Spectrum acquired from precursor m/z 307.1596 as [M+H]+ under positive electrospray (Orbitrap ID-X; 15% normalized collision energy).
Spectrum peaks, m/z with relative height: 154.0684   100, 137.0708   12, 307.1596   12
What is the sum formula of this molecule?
C15H22N4OS
Elucidated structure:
Cc1nc(C(C)(C)NC(=O)c2c(C)nn(C)c2C)sc1C
Proposed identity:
N-[2-(4,5-dimethyl-1,3-thiazol-2-yl)propan-2-yl]-1,3,5-trimethyl-1H-pyrazole-4-carboxamide
